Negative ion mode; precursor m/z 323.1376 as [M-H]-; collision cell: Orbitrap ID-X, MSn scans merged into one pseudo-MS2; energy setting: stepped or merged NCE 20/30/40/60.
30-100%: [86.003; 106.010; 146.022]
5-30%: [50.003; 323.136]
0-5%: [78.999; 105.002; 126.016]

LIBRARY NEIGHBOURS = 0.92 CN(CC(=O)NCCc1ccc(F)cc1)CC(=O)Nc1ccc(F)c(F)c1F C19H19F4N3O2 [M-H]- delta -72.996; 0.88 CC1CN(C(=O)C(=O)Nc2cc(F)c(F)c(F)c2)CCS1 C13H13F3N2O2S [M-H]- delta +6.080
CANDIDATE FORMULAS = C17H19F3N2O (-0.2 ppm), C12H25FN4OS2 (-1.6 ppm), C14H26ClFN2OS (+3.2 ppm), C14H20F4N2O2 (-3.7 ppm), C14H20N4O5 (+4.6 ppm); 20 CHNOPSFCl formulas within 5 ppm
FORMULA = C17H19F3N2O
SMILES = C12(NC(=O)Nc3ccc(F)c(F)c3F)CC3CC(CC(C3)C1)C2
